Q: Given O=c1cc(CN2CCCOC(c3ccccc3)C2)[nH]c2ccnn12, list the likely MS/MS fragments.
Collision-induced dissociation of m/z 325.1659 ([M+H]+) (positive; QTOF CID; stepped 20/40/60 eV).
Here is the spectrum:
(325.1668, 100%)
(205.1094, 30%)
(132.0816, 26%)
(177.0780, 21%)
(177.1159, 12%)
(130.0659, 10%)
(242.1182, 9%)
(148.0514, 8%)
(281.1413, 7%)
(117.0591, 6%)
(105.0704, 6%)
(149.0830, 6%)
(115.0548, 5%)
(120.0562, 5%)
(250.0985, 4%)
(86.0606, 4%)
(91.0547, 3%)
(222.1037, 3%)
(214.1233, 2%)
(203.0935, 2%)
